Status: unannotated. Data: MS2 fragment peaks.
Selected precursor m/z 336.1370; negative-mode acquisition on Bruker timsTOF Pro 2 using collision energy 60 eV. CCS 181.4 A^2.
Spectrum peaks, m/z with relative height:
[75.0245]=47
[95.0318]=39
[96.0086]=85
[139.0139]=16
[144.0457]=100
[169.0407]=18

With [M-H]- as the ion type, we get M = 336.1370 + 1.0073 = 337.1443.
Formula: C16H20FN3O4, +1.5 ppm, RDBE 8 (one of 46 candidates at 10 ppm).
Fragment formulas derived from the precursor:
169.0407 C10H5N2O-, loss of C6H14FNO3
144.0457 C9H6NO-, loss of C7H13FN2O3
139.0139 C5H3N2O3-, loss of C11H16FNO
96.0086 C4H2NO2-, loss of C12H17FN2O2
95.0318 C6H4F-, loss of C10H15N3O4
75.0245 C6H3-, loss of C10H16FN3O4
Suggested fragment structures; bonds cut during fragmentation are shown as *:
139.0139 *C(=O)NC(CC(N)=O)C(*)=O
95.0318 *c1ccccc1F
75.0245 *c1ccccc1*
The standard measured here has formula C16H20FN3O4 and structure CCOC1CN(C(=O)C(CC(N)=O)NC(=O)c2ccccc2F)C1.
Isomeric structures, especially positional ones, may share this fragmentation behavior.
